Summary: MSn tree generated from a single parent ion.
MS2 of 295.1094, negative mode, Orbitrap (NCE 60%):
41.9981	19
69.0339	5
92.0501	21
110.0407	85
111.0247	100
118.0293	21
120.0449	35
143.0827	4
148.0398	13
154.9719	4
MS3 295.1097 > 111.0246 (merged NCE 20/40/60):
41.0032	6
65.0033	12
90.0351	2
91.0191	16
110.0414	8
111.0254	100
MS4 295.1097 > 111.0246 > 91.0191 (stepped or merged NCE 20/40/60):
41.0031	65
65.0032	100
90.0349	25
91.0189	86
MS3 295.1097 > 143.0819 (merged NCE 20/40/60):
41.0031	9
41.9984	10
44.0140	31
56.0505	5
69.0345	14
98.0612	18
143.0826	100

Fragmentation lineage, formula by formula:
C14H16FN2O4- -(C8H12N2O3)-> C6H4FO- -(FH)-> C6H3O-
C14H16FN2O4- -(C8H5FO2)-> C6H11N2O2-
How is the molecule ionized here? [M-H]-. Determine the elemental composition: C14H17FN2O4. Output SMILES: NC(=O)C1(O)CCN(C(=O)COc2ccccc2F)CC1.
